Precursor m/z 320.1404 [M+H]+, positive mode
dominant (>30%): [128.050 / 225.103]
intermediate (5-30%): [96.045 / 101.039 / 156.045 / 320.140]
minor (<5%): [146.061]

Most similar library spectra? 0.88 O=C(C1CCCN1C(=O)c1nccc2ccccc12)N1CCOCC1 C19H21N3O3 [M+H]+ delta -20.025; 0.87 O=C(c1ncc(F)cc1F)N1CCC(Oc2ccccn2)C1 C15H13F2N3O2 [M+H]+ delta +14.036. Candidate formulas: C9H18FN9OS (-2.5 ppm), C19H17N3O2 (+3.3 ppm), C11H24F2NO5P (-9.1 ppm); 43 CHNOPSFCl formulas within 10 ppm. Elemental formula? C19H17N3O2. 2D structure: O=C(c1nccc2ccccc12)N1CCC(Oc2ccncc2)C1. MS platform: Bruker timsTOF Pro 2. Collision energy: 20/40/60 eV combined. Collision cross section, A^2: 178.3.
